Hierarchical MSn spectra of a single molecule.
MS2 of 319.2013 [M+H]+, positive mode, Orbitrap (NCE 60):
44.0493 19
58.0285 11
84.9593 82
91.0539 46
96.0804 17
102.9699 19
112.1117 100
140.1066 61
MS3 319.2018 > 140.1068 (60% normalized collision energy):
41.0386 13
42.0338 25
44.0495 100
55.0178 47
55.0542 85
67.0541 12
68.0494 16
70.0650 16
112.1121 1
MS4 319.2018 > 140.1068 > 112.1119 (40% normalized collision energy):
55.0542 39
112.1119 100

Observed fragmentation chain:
C18H27N2O3+ -(C10H13NO2)-> C8H14NO+ -(CO)-> C7H14N+
1. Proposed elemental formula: C18H26N2O3
2. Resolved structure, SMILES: CCOc1ccccc1CNC(=O)CN1CCCCCCC1=O
